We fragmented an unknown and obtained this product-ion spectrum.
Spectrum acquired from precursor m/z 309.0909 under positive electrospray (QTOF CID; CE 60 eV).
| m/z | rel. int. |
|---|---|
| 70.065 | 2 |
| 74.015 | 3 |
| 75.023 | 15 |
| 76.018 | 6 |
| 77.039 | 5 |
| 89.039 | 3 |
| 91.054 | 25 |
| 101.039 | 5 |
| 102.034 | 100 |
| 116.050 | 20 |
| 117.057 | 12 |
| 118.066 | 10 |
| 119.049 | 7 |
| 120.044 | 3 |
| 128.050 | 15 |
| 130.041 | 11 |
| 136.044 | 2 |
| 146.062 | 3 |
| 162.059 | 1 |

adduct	[M+H]+
formula	C14H16N2O4S
smiles	c1cc(OC(C)C(=O)N2CCS(=O)(=O)CC2)ccc1C#N
